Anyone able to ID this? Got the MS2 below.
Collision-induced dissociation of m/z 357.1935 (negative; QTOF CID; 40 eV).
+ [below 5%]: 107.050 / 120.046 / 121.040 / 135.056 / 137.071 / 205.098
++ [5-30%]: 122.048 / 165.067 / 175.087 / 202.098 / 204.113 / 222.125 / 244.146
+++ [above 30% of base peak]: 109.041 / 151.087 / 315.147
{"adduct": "[M-H]-", "fragments": "315.147 C16H19N4O3-; 151.087 C8H11N2O-; 109.041 C5H5N2O-", "neutral_losses": "C3H6 (propene) to 315.147", "formula": "C19H26N4O3", "groups": "amide; alcohol", "smiles": "CC(C)n1cccc1C(=O)NCC1CC(c2nc(C3CC3)no2)CC1O"}
